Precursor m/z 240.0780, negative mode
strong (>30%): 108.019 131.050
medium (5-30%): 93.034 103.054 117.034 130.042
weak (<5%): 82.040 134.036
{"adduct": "[M-H]-", "formula": "C13H11N3O2", "fragments": "131.050 C9H7O-; 130.042 C7H4N3-; 117.034 C8H5O-; 108.019 C4H2N3O-; 103.054 C8H7-", "rdbe": "10", "groups": "amide; benzene ring; pyrazole", "smiles": "O=C(Nc1cc[nH]n1)C1=Cc2ccccc2OC1", "instrument": "Bruker timsTOF Pro 2", "collision_energy": "40 eV", "ccs": "152.4"}
